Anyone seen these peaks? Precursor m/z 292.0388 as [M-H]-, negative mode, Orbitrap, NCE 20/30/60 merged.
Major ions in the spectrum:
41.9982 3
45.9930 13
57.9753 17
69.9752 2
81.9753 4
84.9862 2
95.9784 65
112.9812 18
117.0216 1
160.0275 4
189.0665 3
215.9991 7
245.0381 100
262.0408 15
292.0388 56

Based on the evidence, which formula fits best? C12H11N3O4S
Connectivity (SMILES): CCOc1ccc(C(=O)Nc2ncc([N+](=O)[O-])s2)cc1
